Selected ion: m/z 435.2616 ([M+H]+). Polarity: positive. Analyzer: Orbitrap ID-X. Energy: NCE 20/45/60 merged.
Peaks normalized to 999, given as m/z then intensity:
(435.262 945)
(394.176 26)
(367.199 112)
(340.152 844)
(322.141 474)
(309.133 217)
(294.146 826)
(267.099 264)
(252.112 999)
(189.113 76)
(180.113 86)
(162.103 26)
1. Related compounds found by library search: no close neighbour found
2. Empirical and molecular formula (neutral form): C23H30N8O
3. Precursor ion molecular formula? C23H31N8O+
4. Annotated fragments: 367.199 C18H23N8O+, 322.141 C16H16N7O+, 309.133 C15H15N7O+, 294.146 C15H16N7+, 189.113 C10H13N4+
5. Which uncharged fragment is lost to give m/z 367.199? C5H8
6. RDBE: 13
7. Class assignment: Organoheterocyclic compounds > Diazinanes > Piperazines
8. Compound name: Ribociclib
9. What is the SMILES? CN(C)C(=O)c1cc2cnc(Nc3ccc(N4CCNCC4)cn3)nc2n1C1CCCC1
